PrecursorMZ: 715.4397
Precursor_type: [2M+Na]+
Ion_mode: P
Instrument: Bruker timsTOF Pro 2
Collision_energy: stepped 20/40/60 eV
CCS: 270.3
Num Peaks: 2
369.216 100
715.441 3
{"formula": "C20H30N2O3", "fragments": "369.216 C20H30N2NaO3+"}
